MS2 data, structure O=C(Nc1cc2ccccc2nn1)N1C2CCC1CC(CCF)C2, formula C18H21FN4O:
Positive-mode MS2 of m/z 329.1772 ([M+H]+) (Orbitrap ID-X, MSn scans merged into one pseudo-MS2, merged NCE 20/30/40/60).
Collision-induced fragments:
67.0541 9
78.0337 7
79.0541 6
81.0698 4
93.0698 8
95.0854 5
96.0443 23
99.0604 4
120.0443 3
121.1011 3
129.0446 15
130.0399 4
141.1073 9
158.1339 60
172.0505 100
329.1774 39
